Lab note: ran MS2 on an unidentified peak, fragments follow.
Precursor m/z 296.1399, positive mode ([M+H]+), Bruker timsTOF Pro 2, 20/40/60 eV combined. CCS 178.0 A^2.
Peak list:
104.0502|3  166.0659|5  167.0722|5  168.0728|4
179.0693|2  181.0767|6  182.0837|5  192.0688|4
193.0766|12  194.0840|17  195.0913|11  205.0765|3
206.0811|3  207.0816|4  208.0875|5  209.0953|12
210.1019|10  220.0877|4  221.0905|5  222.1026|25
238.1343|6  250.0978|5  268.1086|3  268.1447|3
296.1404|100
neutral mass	295.1321
precursor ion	C17H18N3O2+
formula	C17H17N3O2
smiles	CCOCC(=O)Nc1ccc(-n2ncc3ccccc32)cc1
